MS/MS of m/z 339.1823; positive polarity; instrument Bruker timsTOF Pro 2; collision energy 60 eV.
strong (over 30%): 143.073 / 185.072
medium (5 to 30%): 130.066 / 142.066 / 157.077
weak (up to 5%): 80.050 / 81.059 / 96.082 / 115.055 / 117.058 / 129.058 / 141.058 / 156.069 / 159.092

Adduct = [M+H]+
Neutral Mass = 338.1743
Fragments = 185.072 C11H9N2O+; 143.073 C10H9N+; 142.066 C10H8N+
Formula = C19H22N4O2
Rdbe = 11
Smiles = CCC(NC(=O)NCc1ccc2ncccc2c1)c1c(C)noc1C
